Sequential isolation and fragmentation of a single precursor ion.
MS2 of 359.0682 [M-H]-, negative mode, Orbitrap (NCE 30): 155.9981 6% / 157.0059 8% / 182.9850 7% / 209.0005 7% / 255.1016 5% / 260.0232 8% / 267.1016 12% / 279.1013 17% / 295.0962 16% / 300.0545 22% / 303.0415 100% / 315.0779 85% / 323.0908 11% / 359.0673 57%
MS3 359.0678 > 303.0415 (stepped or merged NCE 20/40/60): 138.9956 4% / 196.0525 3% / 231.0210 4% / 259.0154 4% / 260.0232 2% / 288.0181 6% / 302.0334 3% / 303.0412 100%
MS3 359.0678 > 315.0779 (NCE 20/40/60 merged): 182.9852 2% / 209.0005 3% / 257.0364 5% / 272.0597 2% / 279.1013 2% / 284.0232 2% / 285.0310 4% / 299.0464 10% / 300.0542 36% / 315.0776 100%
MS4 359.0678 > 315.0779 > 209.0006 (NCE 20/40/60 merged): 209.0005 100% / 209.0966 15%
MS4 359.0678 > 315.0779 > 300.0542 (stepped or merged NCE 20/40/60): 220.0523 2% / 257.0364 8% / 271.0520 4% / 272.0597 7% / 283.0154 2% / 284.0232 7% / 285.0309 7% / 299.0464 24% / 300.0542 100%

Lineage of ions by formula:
C19H16ClO5- -(C3H4O)-> C16H12ClO4-
C19H16ClO5- -(CO2)-> C18H16ClO3- -(CH3)-> C17H13ClO3-
Anyone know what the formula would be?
C19H17ClO5
Give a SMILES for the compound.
CC=C(C)c1cc(O)c(C)c2c1Oc1cc(O)c(Cl)c(C)c1C(=O)O2
Exam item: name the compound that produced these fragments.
2-Chlorounguinol
